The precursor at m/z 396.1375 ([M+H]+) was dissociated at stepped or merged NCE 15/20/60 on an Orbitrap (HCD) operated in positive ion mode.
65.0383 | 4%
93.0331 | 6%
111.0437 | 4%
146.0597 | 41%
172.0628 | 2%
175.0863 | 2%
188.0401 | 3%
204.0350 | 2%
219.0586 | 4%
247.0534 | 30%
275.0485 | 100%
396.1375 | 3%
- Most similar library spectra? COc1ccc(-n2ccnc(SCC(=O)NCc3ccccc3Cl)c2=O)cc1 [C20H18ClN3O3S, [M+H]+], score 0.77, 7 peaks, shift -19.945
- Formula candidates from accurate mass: C21H21N3O3S (-0.4 ppm), C11H25ClF2N5O4P (+0.4 ppm), C10H26FN5O6S2 (-1.6 ppm); 67 CHNOPSFCl formulas within 5 ppm
- Which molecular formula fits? C21H21N3O3S
- Major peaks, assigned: 275.0485 C13H11N2O3S+; 247.0534 C12H11N2O2S+; 146.0597 C9H8NO+
- How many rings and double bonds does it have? 13
- Write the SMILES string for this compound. c1(=O)c(SCC(=O)Nc2cc(C)ccc2C)nccn1-c1ccccc1OC
